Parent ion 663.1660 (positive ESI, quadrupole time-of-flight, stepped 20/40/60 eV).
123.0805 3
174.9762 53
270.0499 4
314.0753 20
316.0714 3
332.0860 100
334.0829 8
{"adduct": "[2M+H]+", "formula": "C15H16ClF2NO3", "groups": "carboxylic acid, amide, benzene ring, aryl fluoride, aryl chloride", "name": "2-[1-(2-chloro-4,5-difluorobenzoyl)azepan-4-yl]acetic acid", "smiles": "O=C(O)CC1CCCN(C(=O)c2cc(F)c(F)cc2Cl)CC1"}
